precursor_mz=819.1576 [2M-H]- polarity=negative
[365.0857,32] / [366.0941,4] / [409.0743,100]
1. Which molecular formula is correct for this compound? C20H12F2N4O4
2. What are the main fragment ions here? 365.0857 C19H11F2N4O2-
3. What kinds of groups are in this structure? carboxylic acid; lactam; benzene ring; aryl fluoride
4. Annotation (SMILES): n1c(-c2ccc(F)cc2)c(=O)nc2n1C1(C(=O)O)CCC(=O)N1c1ccc(F)cc1-2
5. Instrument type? Bruker timsTOF Pro 2
6. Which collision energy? 20 eV
7. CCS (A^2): 270.6
